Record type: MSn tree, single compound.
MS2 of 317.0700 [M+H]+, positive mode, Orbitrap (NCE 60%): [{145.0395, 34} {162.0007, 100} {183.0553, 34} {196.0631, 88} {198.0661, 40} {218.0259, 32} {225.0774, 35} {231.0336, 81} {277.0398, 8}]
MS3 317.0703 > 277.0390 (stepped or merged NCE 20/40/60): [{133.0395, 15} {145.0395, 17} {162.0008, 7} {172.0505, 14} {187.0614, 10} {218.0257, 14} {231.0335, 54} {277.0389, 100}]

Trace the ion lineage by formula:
C14H13N4O3S+ -(C3H4)-> C11H9N4O3S+
Formula	C14H12N4O3S
Smiles	C=CCn1c(=O)c2ccccc2n2c(SCC(=O)O)nnc12
